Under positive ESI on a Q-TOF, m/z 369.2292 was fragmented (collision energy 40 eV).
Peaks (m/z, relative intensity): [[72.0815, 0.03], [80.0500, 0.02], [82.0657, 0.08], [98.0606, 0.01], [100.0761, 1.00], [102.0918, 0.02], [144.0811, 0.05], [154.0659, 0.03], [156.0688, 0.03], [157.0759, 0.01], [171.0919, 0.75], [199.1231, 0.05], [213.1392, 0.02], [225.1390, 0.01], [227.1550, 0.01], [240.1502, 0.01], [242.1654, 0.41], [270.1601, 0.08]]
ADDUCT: [M+H]+
FORMULA: C21H28N4O2
SMILES: CC1OCCNC1C(=O)N1Cc2cnn(-c3ccccc3)c2CC(C)(C)C1
